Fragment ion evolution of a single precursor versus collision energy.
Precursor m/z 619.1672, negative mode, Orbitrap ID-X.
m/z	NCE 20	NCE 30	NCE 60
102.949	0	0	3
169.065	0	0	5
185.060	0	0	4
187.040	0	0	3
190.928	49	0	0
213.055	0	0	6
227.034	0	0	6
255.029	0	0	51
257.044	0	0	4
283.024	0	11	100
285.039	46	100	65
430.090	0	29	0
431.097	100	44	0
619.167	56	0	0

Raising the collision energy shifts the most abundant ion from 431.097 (C21H19O10-) to 283.024 (C15H7O6-).
{"adduct": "[M-H]-", "fragments": "431.097 C21H19O10-; 430.090 C21H18O10-; 285.039 C15H9O6-; 283.024 C15H7O6-; 255.029 C14H7O5-", "formula": "C29H32O15", "np_class": "Shikimates and Phenylpropanoids; Flavonoids; Flavonols", "smiles": "CC(=O)OC1C(C)OC(Oc2c(-c3ccc(O)cc3)oc3cc(OC4OC(C)C(O)C(O)C4O)cc(O)c3c2=O)C(O)C1O"}
